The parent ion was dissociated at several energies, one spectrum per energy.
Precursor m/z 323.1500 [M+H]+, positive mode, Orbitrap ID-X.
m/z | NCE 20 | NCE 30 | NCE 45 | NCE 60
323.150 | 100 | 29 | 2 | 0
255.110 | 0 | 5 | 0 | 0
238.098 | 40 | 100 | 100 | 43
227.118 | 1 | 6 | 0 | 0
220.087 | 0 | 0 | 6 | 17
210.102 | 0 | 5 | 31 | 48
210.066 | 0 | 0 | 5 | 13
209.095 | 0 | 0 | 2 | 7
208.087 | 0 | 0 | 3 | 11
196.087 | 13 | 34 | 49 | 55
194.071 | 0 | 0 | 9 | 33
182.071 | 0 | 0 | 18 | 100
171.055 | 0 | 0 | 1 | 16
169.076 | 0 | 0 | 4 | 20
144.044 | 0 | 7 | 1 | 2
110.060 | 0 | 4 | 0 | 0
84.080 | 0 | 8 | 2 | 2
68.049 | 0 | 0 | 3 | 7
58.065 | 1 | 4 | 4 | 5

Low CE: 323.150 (C18H19N4O2+) most intense. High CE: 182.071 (C11H8N3+) most intense.
formula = C18H18N4O2
smiles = N#Cc1cc2ccccc2nc1N1CCOC(C(=O)NC2CC2)C1
